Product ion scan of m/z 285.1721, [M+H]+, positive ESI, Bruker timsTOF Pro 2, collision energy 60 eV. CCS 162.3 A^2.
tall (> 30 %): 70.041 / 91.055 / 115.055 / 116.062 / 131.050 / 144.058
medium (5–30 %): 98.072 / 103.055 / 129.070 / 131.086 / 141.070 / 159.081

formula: C16H20N4O
groups: secondary amine; benzene ring; furan
smiles: CCn1nncc1CNC(C)c1oc2ccccc2c1C
